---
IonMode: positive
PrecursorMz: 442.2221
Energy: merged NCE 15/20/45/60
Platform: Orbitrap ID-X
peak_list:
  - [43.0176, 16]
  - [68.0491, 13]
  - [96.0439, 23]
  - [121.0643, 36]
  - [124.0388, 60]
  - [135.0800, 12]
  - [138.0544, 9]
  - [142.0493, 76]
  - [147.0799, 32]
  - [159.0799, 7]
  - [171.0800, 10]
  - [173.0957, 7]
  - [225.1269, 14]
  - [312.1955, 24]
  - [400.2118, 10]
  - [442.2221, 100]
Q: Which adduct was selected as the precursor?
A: [M+H]+
Q: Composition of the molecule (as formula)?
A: C25H31NO6
Q: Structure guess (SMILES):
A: CC(=O)OCC(=O)C12N=C(C)OC1CC1C3CCC4=CC(=O)C=CC4(C)C3C(O)CC12C
Q: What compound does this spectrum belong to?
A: Deflazacort
